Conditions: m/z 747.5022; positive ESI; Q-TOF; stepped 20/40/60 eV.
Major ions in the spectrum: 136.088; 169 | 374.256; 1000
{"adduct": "[2M+H]+", "neutral_mass": "373.2478", "precursor_ion": "C40H63N10O4+", "fragments": "374.256 C20H32N5O2+, 136.088 C7H10N3+", "formula": "C20H31N5O2", "rdbe": "8", "groups": "amide; secondary amine; piperidine; pyrazole", "smiles": "Cn1ncc2c1CCNC2C(=O)N1CCC(NC(=O)CC2CCCC2)CC1"}
